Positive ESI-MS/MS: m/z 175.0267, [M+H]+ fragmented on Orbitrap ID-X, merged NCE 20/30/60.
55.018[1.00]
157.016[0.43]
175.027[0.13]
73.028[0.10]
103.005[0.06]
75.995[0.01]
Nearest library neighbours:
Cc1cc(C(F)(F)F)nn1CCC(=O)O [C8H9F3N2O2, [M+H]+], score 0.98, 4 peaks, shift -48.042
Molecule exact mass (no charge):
174.0196
Candidate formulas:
C5H7N2O3P (0.0 ppm), C6H7ClN2O2 (-1.0 ppm)
Write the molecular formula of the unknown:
C6H7ClN2O2
The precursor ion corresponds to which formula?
C6H8ClN2O2+
Give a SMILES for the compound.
O=C(O)CCn1cc(Cl)cn1
